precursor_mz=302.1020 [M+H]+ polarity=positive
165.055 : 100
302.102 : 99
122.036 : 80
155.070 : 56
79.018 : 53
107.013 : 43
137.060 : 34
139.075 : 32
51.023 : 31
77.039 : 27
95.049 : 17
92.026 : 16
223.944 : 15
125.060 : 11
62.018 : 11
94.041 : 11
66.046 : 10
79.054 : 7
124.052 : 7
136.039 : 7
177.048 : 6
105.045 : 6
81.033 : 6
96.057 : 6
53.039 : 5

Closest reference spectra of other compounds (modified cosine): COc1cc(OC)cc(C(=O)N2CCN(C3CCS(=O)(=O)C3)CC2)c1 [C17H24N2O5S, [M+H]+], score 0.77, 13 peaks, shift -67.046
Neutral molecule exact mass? 301.0950
Suggest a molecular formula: C16H15NO5
Which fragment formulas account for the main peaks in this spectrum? 165.055 C9H9O3+; 122.036 C7H6O2+; 79.018 C5H3O+
Which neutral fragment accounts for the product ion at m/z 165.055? C7H7NO2
Annotated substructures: amide, methoxy, benzene ring
Structure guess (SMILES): COc1cc(OC)cc(C(=O)Nc2ccc3c(c2)OCO3)c1
MS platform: Orbitrap ID-X, MSn scans merged into one pseudo-MS2
Which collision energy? merged NCE 20/30/40/60
